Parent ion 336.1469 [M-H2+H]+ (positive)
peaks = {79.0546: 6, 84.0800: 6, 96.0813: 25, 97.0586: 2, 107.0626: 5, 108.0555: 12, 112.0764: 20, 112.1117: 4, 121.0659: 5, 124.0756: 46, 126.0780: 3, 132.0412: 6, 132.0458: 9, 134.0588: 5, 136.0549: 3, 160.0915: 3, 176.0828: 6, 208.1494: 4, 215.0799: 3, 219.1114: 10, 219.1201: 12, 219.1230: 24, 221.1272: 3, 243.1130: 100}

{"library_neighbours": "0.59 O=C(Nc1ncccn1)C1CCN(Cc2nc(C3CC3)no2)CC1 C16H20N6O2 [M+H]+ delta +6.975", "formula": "C18H19N5O2", "fragments": "243.1130 C14H15N2O2+, 219.1230 C11H15N4O+, 124.0756 C7H10NO+, 112.0764 C6H10NO+, 96.0813 C6H10N+", "smiles": "O=C(Nc1ncccn1)C1CCN(Cc2nc3ccccc3o2)CC1", "instrument": "Bruker timsTOF Pro 2", "collision_energy": "stepped 20/40/60 eV"}
